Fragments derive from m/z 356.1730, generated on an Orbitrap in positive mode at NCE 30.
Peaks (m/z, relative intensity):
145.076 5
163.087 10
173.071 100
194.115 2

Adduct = [M+H]+
Neutral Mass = 355.1644
Fragments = 173.071 C10H9N2O+, 163.087 C9H11N2O+, 145.076 C9H9N2+
Formula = C18H21N5O3
Rdbe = 11
Groups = amide, imide, aniline nitrogen, nitrile, urea, benzene ring, piperidine
Smiles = CN1C(=O)NC2(CCN(C(=O)c3cc(C#N)cc(N(C)C)c3)CC2)C1=O
